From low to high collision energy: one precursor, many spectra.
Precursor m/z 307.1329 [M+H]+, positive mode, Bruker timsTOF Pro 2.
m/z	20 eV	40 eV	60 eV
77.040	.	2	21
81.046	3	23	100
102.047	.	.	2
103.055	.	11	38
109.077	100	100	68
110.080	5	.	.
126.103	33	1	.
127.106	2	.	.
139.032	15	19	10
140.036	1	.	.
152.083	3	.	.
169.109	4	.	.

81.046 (C4H5N2+) becomes the base peak at high energy, while 109.077 (C6H9N2+) holds that role at low energy.
- Formula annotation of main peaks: 139.032 C8H8Cl+; 126.103 C6H12N3+; 109.077 C6H9N2+; 103.055 C8H7+; 81.046 C4H5N2+; 77.040 C6H5+
- From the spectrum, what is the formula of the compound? C15H19ClN4O
- Putative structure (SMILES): CCn1ccc(CNC(=O)NC(C)c2ccc(Cl)cc2)n1
